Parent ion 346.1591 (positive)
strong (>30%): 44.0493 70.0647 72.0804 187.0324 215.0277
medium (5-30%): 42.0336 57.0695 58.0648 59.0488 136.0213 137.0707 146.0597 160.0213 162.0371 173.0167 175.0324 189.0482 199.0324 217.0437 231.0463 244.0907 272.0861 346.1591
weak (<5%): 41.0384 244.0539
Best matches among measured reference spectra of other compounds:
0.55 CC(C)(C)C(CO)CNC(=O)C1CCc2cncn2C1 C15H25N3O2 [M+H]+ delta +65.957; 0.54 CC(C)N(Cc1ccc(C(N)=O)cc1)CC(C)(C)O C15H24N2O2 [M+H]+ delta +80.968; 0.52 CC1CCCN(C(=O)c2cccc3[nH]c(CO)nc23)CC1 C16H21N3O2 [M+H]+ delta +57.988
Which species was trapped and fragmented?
[M+H]+
How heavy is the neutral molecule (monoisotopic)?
345.1511
Formula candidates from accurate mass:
C13H18F3N7O (-1.9 ppm), C18H23N3O2S (+2.1 ppm), C9H24ClN7O5 (-2.7 ppm); 27 CHNOPSFCl formulas within 5 ppm
What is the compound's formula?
C18H23N3O2S
Key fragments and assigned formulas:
215.0277 C11H7N2OS+; 187.0324 C10H7N2S+; 72.0804 C4H10N+; 70.0647 C4H8N+; 44.0493 C2H6N+
SMILES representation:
C(CCOCCCC)N1CC(=O)C(c2nc3ccccc3s2)=C1N
Q: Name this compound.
(Chimeric precursor selection)
Which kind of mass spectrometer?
Orbitrap ID-X
Collision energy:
NCE 60
